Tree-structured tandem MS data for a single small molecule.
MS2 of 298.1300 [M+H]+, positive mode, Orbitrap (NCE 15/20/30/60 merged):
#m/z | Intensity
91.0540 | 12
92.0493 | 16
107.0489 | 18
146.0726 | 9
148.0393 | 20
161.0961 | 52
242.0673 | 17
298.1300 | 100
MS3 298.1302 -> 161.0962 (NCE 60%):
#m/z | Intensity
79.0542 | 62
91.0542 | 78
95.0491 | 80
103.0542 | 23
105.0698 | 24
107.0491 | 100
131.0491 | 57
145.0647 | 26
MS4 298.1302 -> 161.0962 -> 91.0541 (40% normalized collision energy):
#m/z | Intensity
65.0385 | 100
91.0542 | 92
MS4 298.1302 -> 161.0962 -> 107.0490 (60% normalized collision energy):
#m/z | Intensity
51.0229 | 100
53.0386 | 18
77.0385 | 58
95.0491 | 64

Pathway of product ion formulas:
C15H16N5O2+ -(C4H3N5O)-> C11H13O+ -(C4H6O)-> C7H7+
C15H16N5O2+ -(C4H3N5O)-> C11H13O+ -(C4H6)-> C7H7O+
Formula: C15H15N5O2
Tentative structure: CC1(C)CC(c2nc(-c3ncn[nH]3)no2)c2ccccc2O1
